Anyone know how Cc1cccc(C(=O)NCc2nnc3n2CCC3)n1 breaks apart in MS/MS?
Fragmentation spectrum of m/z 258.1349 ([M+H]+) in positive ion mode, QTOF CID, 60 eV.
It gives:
92.050,100 65.039,19 122.072,15 94.066,6 110.072,6 68.050,3 82.040,3
